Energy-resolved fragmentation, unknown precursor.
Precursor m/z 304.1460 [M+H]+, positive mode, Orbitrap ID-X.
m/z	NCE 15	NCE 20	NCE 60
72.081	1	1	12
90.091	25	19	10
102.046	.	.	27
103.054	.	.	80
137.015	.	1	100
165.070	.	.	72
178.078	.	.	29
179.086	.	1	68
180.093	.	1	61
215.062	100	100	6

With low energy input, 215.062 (C14H12Cl+) is the prominent product ion; with high energy input, 137.015 (C8H6Cl+) is.
{"formula": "C18H22ClNO", "class": "Diphenylmethanes", "smiles": "CN(C)CCOC(C)(c1ccccc1)c1ccc(Cl)cc1", "name": "Chlorphenoxamine"}
